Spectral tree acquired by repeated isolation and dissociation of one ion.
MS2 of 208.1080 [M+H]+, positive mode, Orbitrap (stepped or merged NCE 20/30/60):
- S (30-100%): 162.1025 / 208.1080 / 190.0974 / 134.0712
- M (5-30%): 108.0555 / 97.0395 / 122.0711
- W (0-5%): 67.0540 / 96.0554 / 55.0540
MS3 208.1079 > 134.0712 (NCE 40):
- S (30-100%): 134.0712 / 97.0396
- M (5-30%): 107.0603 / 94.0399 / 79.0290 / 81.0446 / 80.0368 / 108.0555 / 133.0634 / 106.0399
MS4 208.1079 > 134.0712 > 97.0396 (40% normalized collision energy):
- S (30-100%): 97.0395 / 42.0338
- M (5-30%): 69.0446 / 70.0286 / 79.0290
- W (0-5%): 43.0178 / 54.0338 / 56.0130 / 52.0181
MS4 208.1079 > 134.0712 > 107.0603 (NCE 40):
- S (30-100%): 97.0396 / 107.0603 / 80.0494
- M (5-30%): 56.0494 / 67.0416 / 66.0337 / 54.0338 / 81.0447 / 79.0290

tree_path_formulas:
C10H14N3O2+ -(C3H6O2)-> C7H8N3+ -(CHN)-> C6H7N2+
- Give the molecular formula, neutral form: C10H13N3O2
- Best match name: 1-(pyrimidin-2-yl)piperidine-3-carboxylic acid
- Proposed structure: C1CC(C(=O)O)CN(c2ncccn2)C1
